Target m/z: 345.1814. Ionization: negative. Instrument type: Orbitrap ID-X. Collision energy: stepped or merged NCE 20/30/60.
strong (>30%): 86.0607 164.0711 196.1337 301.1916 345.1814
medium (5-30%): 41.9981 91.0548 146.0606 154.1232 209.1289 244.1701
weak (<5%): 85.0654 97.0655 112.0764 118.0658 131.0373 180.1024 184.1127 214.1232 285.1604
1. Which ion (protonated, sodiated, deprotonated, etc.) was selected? [M-H]-
2. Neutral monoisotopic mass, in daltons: 346.1893
3. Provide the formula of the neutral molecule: C19H26N2O4
4. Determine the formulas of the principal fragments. 301.1916 C18H25N2O2-, 196.1337 C11H18NO2-, 86.0607 C4H8NO-
5. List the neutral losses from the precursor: CO2 (carbon dioxide) to 301.1916
6. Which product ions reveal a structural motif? 41.9981 = cyanate
7. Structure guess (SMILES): CC(C)C(=O)N1CCC(C(=O)N(CC(=O)O)Cc2ccccc2)CC1
